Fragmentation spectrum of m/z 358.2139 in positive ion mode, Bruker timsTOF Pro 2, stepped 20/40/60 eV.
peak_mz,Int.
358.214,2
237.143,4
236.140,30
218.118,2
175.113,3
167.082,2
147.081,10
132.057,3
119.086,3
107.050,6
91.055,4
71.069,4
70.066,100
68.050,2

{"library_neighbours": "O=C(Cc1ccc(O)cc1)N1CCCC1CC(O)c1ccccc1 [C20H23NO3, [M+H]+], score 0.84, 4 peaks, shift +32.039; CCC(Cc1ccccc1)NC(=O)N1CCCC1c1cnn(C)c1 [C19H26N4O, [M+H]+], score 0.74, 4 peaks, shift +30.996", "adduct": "[M+H]+", "neutral_mass": "357.2052", "formula": "C20H27N3O3", "fragments": "236.140 C12H18N3O2+; 147.081 C10H11O+; 70.066 C4H8N+", "smiles": "CCOc1ccc(C2CCCN2C(=O)NCc2cc(C(C)C)no2)cc1", "name": "2-(4-ethoxyphenyl)-N-{[3-(propan-2-yl)-1,2-oxazol-5-yl]methyl}pyrrolidine-1-carboxamide"}
